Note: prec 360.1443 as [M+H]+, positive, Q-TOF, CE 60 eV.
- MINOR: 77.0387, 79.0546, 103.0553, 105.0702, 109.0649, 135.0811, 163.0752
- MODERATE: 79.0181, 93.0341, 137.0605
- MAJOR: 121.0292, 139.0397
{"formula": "C19H21NO6", "smiles": "c12ccc(OC)cc1OCC(C(=O)N(C)Cc1cc(C(=O)O)c(C)o1)C2"}
